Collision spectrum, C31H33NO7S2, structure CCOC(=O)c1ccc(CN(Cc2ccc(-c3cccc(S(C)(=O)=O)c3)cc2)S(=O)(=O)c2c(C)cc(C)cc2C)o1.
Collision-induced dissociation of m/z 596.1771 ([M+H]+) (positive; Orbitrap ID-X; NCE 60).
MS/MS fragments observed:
mz,intensity
245.0633,100
125.0231,59
166.0776,28
153.0544,19
97.0281,15
79.0176,15
95.0125,12
119.0853,10
139.0574,8
96.0440,8
105.0696,7
106.0774,7
